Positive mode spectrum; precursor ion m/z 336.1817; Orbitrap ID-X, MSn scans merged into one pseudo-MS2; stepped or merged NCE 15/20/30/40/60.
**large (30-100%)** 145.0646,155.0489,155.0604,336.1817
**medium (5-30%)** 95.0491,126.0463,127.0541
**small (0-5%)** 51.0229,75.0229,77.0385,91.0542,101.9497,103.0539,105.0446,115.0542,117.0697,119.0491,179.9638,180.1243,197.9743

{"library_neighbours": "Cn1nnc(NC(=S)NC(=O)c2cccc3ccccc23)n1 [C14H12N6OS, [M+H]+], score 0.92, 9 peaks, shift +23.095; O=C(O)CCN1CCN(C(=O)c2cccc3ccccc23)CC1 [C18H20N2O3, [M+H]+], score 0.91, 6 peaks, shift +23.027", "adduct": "[M+H]+", "neutral_mass": "335.1746", "formula": "C19H21N5O", "fragments": "155.0489 C11H7O+; 127.0541 C10H7+; 126.0463 C10H6+", "diagnostic_ions": "77.0385 = phenyl", "smiles": "n1nc(C)n(C)c1N1CCN(C(=O)c2cccc3ccccc23)CC1"}
